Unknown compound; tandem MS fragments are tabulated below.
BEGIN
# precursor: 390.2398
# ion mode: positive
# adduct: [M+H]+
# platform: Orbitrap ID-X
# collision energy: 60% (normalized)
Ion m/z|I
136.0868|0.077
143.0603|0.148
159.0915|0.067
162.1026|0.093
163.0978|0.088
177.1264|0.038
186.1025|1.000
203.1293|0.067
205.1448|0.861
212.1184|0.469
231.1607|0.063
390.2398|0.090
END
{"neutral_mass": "389.2328", "precursor_ion": "C22H28N7+", "fragments": "212.1184 C13H14N3+; 205.1448 C11H17N4+; 203.1293 C11H15N4+; 186.1025 C11H12N3+; 163.0978 C8H11N4+; 162.1026 C9H12N3+; 143.0603 C9H7N2+; 136.0868 C7H10N3+", "formula": "C22H27N7", "rdbe": "13", "groups": "aniline nitrogen, benzene ring, piperazine, pyrrolidine, pyrimidine", "smiles": "Cc1cc(N2CCN(c3nc4ccccc4nc3C)CC2)nc(N2CCCC2)n1", "name": "2-methyl-3-{4-[6-methyl-2-(pyrrolidin-1-yl)pyrimidin-4-yl]piperazin-1-yl}quinoxaline"}
